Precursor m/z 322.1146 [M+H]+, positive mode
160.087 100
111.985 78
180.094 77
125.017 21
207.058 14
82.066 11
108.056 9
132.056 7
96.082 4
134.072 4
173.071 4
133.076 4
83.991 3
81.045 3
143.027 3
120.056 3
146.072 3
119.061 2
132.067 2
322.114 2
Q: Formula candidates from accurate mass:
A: C9H11F4N9 (-0.1 ppm), C12H21FN3O2PS (-0.9 ppm), C14H16FN5OS (+4.2 ppm), C8H16ClF4N7 (-5.8 ppm); 53 CHNOPSFCl formulas within 10 ppm
Q: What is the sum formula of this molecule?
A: C14H16FN5OS
Q: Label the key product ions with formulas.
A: 207.058 C10H11N2OS+, 180.094 C9H11FN3+, 160.087 C9H10N3+, 125.017 C5H5N2S+, 111.985 C4H2NOS+
Q: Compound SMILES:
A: O=C(c1cscn1)N(C)CC1CC(F)CN1c1ccncn1
Q: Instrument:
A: Bruker timsTOF Pro 2
Q: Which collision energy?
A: 40 eV
Q: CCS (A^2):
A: 170.3
